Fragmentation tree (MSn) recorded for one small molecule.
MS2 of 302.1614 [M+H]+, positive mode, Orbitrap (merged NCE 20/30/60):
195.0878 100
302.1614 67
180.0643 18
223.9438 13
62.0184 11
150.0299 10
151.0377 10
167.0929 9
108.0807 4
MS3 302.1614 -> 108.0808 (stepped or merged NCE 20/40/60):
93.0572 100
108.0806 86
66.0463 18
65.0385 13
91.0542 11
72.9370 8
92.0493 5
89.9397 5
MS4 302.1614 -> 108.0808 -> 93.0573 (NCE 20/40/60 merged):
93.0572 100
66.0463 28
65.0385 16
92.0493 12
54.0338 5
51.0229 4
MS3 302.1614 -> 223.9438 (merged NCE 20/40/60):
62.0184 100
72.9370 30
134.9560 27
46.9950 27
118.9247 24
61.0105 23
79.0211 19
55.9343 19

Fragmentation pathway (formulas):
C15H20N5O2+ -(C8H10N4O2)-> C7H10N+ -(CH3)-> C6H7N+
Based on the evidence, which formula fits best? C15H19N5O2. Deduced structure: COc1ncc(NC(=O)Nc2cccc(C)c2)c(N(C)C)n1.
